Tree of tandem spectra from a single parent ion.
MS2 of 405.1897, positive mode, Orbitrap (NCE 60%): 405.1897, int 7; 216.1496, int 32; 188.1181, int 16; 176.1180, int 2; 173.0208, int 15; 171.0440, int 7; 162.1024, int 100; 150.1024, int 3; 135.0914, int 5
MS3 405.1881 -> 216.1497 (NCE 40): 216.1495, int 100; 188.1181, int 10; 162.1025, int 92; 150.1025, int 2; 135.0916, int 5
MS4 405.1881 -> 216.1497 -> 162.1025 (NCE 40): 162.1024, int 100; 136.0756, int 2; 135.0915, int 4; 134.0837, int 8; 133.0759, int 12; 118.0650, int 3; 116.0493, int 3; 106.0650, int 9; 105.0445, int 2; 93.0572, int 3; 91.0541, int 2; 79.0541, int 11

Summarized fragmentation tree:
C21H24F3N4O+ -(C8H6F3NO)-> C13H18N3+ -(C4H6)-> C9H12N3+
{"adduct": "[M+H]+", "formula": "C21H23F3N4O", "smiles": "O=C(NC1CCN(c2cc3c(nn2)CCCC3)CC1)c1cccc(C(F)(F)F)c1"}
